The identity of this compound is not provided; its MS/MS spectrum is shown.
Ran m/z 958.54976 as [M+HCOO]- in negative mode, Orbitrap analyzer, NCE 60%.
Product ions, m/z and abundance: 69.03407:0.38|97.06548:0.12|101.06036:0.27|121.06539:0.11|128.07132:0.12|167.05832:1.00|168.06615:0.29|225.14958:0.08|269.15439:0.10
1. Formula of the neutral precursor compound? C51H79NO13
2. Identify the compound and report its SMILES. COC1CC2CCC(C)C(O)(O2)C(=O)C(=O)N2CCCCC2C(=O)OC(C(C)CC2CCC(O)C(OC)C2)CC(=O)C(C)C=C(C)C(O)C(OC)C(=O)C(C)CC(C)C=CC=CC=C1C
3. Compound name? Rapamycin
